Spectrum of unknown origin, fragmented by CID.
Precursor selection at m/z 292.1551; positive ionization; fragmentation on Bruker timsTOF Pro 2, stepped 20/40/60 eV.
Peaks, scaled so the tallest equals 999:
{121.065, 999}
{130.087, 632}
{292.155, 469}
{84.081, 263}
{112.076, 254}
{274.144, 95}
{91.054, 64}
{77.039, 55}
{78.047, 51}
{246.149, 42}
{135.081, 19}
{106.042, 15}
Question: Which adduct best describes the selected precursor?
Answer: [M+H]+
Question: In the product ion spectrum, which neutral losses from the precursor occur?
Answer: H2O (water) to 274.144
Question: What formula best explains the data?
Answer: C16H21NO4
Question: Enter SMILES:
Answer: COc1ccc(CCC(=O)N2CCCC(C(=O)O)C2)cc1
